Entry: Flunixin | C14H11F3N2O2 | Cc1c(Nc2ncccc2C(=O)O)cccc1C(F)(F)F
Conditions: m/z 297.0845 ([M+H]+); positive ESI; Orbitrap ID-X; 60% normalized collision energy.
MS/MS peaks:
{Peak: 96.0444, Intensity: 39 "C5H6NO+" / Peak: 109.0448, Intensity: 188 / Peak: 159.0417, Intensity: 196 "C8H6F3+" / Peak: 181.0763, Intensity: 71 "C12H9N2+" / Peak: 182.0842, Intensity: 60 "C12H10N2+" / Peak: 184.0561, Intensity: 114 / Peak: 209.0713, Intensity: 64 "C13H9N2O+" / Peak: 210.0791, Intensity: 281 "C13H10N2O+" / Peak: 211.0670, Intensity: 143 "C13H8FN2+" / Peak: 231.0732, Intensity: 64 "C13H9F2N2+" / Peak: 236.0561, Intensity: 103 "C12H7F3N2+" / Peak: 239.0620, Intensity: 179 "C14H8FN2O+" / Peak: 241.0576, Intensity: 41 "C14H7F2N2+" / Peak: 259.0681, Intensity: 312 "C14H9F2N2O+" / Peak: 264.0509, Intensity: 1000 "C13H7F3N2O+" / Peak: 279.0746, Intensity: 696 "C14H10F3N2O+"}
